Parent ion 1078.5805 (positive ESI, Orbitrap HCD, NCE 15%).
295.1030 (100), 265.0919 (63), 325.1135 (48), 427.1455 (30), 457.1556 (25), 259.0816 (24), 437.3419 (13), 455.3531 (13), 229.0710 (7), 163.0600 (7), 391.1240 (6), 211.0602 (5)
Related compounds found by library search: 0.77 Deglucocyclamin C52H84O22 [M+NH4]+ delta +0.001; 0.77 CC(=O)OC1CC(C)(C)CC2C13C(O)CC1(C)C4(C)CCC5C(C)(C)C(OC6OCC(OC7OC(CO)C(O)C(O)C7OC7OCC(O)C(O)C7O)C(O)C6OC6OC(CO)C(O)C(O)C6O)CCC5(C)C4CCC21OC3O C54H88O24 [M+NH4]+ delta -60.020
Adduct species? [M+NH4]+
Neutral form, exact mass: 1060.5454
Q: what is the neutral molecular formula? C52H84O22
Give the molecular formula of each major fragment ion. 325.1135 C12H21O10+; 295.1030 C11H19O9+; 265.0919 C10H17O8+
Superclass/class: Prenol lipids / Terpene glycosides
Biosynthetic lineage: Terpenoids / Triterpenoids
Write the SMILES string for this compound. CC1(C)CCC2(C(=O)O)C(O)CC3(C)C(=CCC4C5(C)CCC(OC6OC(COC7OCC(O)C(O)C7OC7OCC(O)C(O)C7O)C(O)C(O)C6OC6OC(CO)C(O)C(O)C6O)C(C)(C)C5CCC43C)C2C1
From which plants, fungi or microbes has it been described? Pithecellobium dulce, Albizia inundata
